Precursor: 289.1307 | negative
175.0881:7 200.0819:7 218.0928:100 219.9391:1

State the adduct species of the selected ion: [M-H]-
Possible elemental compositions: C14H18N4O3 (+0.3 ppm), C13H23ClN2O3 (-6.0 ppm), C14H23FO3S (+9.6 ppm); 20 CHNOPSFCl formulas within 10 ppm
Suggest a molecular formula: C14H18N4O3
Product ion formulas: 218.0928 C11H12N3O2-; 200.0819 C11H10N3O-; 175.0881 C10H11N2O-
Elucidated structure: CCNC(=O)NC(=O)CNc1cccc2c1CN(C)C2=O
MS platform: Bruker timsTOF Pro 2
Collision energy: 20 eV
CCS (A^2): 191.2
